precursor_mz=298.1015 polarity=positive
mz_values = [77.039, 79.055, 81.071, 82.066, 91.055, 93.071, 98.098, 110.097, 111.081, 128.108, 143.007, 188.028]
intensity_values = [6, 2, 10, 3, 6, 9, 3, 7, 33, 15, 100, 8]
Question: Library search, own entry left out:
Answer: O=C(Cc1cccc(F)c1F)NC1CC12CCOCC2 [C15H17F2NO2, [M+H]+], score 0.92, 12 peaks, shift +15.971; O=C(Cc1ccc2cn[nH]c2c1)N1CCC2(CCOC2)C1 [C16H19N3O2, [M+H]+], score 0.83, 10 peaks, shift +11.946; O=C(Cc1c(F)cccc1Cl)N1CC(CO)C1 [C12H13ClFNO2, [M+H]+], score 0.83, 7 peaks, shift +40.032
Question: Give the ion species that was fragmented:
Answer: [M+H]+
Question: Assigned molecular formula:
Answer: C15H17ClFNO2
Question: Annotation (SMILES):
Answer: C12(CCOCC1)CC2NC(=O)Cc1cccc(Cl)c1F
Question: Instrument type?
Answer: Bruker timsTOF Pro 2
Question: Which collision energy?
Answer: 40 eV
